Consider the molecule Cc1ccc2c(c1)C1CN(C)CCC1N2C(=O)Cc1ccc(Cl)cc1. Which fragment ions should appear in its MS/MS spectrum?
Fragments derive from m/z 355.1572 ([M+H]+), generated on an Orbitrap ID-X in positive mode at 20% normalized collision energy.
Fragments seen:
70.0650 10 C4H8N+
172.1122 2 C12H14N+
203.1543 11 C13H19N2+
272.0835 5 C16H15ClNO+
355.1568 100 C21H24ClN2O+
